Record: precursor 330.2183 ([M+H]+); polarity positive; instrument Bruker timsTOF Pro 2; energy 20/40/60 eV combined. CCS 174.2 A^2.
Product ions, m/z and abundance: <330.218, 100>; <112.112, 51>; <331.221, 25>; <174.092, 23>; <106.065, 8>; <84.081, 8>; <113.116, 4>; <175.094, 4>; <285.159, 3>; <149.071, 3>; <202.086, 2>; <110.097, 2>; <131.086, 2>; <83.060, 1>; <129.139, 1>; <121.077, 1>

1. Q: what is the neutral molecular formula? C19H27N3O2
2. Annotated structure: CCN1CCC(NC(=O)Cc2ccc(N3CCCC3=O)cc2)CC1
